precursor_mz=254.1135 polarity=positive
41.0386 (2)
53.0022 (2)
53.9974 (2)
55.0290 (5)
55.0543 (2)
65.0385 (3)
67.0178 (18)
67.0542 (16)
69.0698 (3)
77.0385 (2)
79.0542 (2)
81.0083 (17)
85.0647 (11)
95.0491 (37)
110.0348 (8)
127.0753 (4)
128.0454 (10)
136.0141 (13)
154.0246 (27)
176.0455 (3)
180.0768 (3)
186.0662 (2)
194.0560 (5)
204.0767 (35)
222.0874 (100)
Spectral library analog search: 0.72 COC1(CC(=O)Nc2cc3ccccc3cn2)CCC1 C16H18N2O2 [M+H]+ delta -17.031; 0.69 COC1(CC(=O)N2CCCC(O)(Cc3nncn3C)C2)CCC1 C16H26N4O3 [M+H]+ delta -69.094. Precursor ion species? [M+H]+. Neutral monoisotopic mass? 253.1063. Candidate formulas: C11H15N3O4 (-0.1 ppm), C9H17F2N3OS (+0.7 ppm), C11H21ClFNS (-2.0 ppm), C6H16ClN7O2 (+3.3 ppm); 5 CHNOPSFCl formulas within 5 ppm. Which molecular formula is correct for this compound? C11H15N3O4. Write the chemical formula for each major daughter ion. 222.0874 C10H12N3O3+; 204.0767 C10H10N3O2+; 95.0491 C6H7O+. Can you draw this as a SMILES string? n1[nH]c(C(=O)O)cc1NC(=O)CC1(OC)CCC1. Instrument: Orbitrap ID-X, MSn scans merged into one pseudo-MS2. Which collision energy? NCE 20/30/40/60 merged.
